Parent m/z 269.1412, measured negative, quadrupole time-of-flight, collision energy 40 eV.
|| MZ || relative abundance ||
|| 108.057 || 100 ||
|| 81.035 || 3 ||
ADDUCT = [M-H]-
FORMULA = C15H18N4O
FRAGMENTS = 108.057 C5H6N3-
GROUPS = amide; benzene ring
SMILES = Cc1ccc(C(=O)NCCn2cnnc2C2CC2)cc1
